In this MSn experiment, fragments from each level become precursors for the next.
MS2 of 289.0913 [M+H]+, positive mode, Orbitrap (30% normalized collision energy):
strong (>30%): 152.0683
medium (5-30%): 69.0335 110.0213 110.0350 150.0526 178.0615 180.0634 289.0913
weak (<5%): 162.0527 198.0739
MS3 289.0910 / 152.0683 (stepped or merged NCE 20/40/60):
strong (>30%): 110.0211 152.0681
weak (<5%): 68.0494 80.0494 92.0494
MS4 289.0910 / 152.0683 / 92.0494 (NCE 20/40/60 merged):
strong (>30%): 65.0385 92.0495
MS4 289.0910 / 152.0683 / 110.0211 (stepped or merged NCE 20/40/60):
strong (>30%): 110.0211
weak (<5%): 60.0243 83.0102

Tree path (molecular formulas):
C11H12F3N4O2+, minus C5H3N3O2 gives C6H9F3N+, minus F3H3 gives C6H6N+
C11H12F3N4O2+, minus C5H3N3O2 gives C6H9F3N+, minus C3H6 gives C3H3F3N+
1. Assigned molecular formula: C11H11F3N4O2
2. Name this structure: 3-(1,3-oxazol-4-yl)-5-[1-(2,2,2-trifluoroethyl)pyrrolidin-3-yl]-1,2,4-oxadiazole
3. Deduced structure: n1c(-c2cocn2)noc1C1CCN(CC(F)(F)F)C1
